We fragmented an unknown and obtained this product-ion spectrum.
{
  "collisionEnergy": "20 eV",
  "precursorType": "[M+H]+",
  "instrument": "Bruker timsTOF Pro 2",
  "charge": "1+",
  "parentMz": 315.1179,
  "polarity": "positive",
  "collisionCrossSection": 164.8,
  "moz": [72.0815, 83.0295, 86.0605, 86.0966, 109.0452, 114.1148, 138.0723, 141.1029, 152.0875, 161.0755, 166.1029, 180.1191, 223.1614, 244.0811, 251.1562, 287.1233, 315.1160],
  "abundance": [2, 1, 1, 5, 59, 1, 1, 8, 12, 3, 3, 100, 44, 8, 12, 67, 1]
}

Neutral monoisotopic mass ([M+H]+): 315.1179 - 1.0073 = 314.1106 Da
51 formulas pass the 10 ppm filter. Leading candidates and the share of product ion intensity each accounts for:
C15H23O3PS +0.2 ppm, 73%
C12H13F3N6O +1.1 ppm, 82%
C14H19FN2O3S +1.9 ppm, 99%
C8H20FN6O2PS +5.1 ppm, 85%
Chosen: C14H19FN2O3S. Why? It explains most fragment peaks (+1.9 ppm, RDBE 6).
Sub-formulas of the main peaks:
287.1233 C13H20FN2O2S+, loss of carbon monoxide (CO)
244.0811 C11H15FNO2S+, loss of C3H5NO
141.1029 C7H13N2O+, loss of C7H7FO2S
109.0452 C7H6F+, loss of C7H14N2O3S; fluorobenzyl
86.0966 C5H12N+, loss of C9H8FNO3S
Substructure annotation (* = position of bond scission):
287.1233 *NCCCN(C(*)CC)S(=O)(=O)Cc1cccc(F)c1
244.0811 *CN(C(*)CC)S(=O)(=O)Cc1cccc(F)c1
141.1029 *N1CCCNC(=O)C1CC
109.0452 *Cc1cccc(F)c1
In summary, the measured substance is CCC1C(=O)NCCCN1S(=O)(=O)Cc1cccc(F)c1, of composition C14H19FN2O3S.
